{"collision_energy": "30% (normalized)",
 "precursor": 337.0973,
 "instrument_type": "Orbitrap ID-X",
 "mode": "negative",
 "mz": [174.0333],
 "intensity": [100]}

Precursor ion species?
[M-H]-
Give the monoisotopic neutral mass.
338.1049
Formulas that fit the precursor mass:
C12H20F2N4OS2 (-0.2 ppm), C17H15ClN6 (-0.3 ppm), C14H18N4O4S (-0.9 ppm), C19H18ClF3 (-1.0 ppm), C15H11FN8O (+1.7 ppm); 40 CHNOPSFCl formulas within 5 ppm
Which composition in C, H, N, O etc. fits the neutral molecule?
C14H18N4O4S
Structure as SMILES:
Cc1cnn(C)c1S(=O)(=O)NCC(Cc1ccccn1)C(=O)O
